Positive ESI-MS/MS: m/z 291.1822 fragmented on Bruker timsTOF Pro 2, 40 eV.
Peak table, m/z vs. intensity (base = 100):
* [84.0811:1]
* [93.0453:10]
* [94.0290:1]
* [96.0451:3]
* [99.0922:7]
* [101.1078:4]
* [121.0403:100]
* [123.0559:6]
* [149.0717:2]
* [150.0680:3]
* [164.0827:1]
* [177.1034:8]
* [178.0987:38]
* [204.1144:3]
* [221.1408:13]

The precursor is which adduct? [M+H]+
Formula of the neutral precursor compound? C15H22N4O2
Translate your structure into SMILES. Cc1ncncc1C(=O)N1CCCN(C(=O)C(C)C)CC1
